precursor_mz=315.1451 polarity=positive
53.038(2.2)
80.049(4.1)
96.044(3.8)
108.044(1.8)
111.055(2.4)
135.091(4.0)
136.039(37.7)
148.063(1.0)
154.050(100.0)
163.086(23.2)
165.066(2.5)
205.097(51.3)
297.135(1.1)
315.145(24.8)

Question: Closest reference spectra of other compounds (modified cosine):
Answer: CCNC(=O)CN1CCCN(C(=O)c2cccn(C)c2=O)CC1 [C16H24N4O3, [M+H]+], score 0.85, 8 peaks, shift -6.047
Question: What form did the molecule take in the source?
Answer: [M+H]+
Question: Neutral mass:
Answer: 314.1379
Question: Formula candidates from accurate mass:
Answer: C16H18N4O3 (-0.2 ppm), C8H20ClFN8O2 (-1.1 ppm), C10H19N8O2P (+3.1 ppm), C13H24F2O4S (+4.7 ppm); 21 CHNOPSFCl formulas within 5 ppm
Question: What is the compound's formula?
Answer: C16H18N4O3
Question: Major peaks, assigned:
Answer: 205.097 C11H13N2O2+, 163.086 C9H11N2O+, 136.039 C7H6NO2+, 135.091 C8H11N2+, 96.044 C5H6NO+, 80.049 C5H6N+
Question: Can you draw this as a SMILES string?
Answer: Cc1ccc(OC2CCN(C(=O)c3cccn(C)c3=O)C2)nn1
Question: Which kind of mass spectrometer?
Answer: Orbitrap ID-X
Question: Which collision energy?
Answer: NCE 20/30/60 merged
